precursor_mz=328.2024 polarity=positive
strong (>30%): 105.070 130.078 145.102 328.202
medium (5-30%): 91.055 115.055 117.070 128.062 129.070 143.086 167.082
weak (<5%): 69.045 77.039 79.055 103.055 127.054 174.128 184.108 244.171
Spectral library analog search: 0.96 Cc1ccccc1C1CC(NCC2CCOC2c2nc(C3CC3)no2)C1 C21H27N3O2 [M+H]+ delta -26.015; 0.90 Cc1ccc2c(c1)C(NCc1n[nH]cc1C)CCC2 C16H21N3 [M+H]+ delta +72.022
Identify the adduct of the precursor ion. [M+H]+
Anyone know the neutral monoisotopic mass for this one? 327.1947
State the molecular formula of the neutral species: C19H25N3O2
Unsaturation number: 9
What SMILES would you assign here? Cc1noc(C2OCCC2CNC2CC(c3ccccc3C)C2)n1
MS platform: Bruker timsTOF Pro 2
Energy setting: 20/40/60 eV combined
CCS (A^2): 177.9
